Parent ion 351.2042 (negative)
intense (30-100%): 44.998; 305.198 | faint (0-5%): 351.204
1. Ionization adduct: [M+HCOO]-
2. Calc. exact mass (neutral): 306.2056
3. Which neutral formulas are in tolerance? C9H26N10S (-0.9 ppm), C16H26N4O2 (+1.4 ppm), C16H34OS2 (+2.9 ppm), C14H31N2O3P (-4.0 ppm); 7 CHNOPSFCl formulas within 5 ppm
4. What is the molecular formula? C16H26N4O2
5. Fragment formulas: 305.198 C16H25N4O2-
6. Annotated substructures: amide, tertiary amine, morpholine, imidazole
7. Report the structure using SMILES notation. Cc1nc2c([nH]1)CC(C(=O)NCCCN1CCOCC1)CC2
8. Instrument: Orbitrap ID-X
9. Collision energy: 15% (normalized)
